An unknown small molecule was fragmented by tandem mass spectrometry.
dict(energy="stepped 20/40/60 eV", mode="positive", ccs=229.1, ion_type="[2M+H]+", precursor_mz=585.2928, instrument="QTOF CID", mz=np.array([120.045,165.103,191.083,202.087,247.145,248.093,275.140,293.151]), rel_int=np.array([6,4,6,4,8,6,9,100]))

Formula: C15H20N2O4
Smiles: C(C(=O)Nc1ccc(C(=O)N(C)C)cc1)C(C)(C)C(=O)O
